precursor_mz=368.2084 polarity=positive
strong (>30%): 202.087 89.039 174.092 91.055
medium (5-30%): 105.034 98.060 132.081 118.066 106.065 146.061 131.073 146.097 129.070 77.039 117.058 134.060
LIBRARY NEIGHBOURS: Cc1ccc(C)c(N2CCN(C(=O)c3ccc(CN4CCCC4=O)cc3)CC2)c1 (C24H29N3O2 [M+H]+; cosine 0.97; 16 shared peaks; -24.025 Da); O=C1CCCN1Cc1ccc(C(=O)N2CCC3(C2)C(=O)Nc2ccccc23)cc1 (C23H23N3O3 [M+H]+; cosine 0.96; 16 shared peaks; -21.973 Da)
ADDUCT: [M+H]+
FORMULA: C20H25N5O2
PRECURSOR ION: C20H26N5O2+
DIAGNOSTIC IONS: 105.034 = benzoyl, 91.055 = benzyl/tropylium
SMILES: O=C1CCCN1Cc1ccc(C(=O)N2CCC(Cn3cncn3)CC2)cc1
NAME: 1-[(4-{4-[(1H-1,2,4-triazol-1-yl)methyl]piperidine-1-carbonyl}phenyl)methyl]pyrrolidin-2-one
INSTRUMENT: Bruker timsTOF Pro 2
COLLISION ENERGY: 60 eV
CCS: 182.4
